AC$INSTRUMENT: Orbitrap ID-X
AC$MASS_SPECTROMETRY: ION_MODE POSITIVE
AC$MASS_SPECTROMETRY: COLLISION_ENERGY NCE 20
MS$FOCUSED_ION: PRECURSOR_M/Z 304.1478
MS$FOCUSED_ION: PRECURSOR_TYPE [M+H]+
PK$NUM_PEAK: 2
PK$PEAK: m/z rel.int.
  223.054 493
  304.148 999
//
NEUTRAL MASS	303.1405
FORMULA	C16H21N3OS
SMILES	Cc1ccc(-c2nc(C(=O)N3CCCCC3C)cs2)n1C
